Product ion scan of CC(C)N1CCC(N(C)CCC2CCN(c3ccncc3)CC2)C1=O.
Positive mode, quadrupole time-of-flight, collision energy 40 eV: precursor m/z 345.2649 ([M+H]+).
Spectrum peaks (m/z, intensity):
189.1391 100 C12H17N2+
345.2653 44 C20H33N4O+
246.1969 23 C15H24N3+
133.0768 6 C8H9N2+
107.0606 6 C6H7N2+
121.0768 6 C7H9N2+
161.1080 5 C10H13N2+
187.1233 3 C12H15N2+
147.0924 3 C9H11N2+
175.1236 3 C11H15N2+
251.2124 3 C15H27N2O+
